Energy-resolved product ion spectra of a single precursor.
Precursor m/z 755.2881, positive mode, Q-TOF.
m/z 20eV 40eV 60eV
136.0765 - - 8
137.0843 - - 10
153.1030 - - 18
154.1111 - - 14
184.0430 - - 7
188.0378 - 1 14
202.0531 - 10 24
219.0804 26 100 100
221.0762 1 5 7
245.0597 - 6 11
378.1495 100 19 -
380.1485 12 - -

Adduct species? [2M+H]+
Assigned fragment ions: 202.0531 C8H12NO3S+, 188.0378 C7H10NO3S+, 153.1030 C8H13N2O+
Composition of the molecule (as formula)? C18H23N3O4S
Suggested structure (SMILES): CNC(=O)C1CCS(=O)(=O)C12CN(C(=O)NC1Cc3ccccc3C1)C2
Any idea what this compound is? N2-(2,3-dihydro-1H-inden-2-yl)-N8-methyl-5,5-dioxo-5lambda6-thia-2-azaspiro[3.4]octane-2,8-dicarboxamide
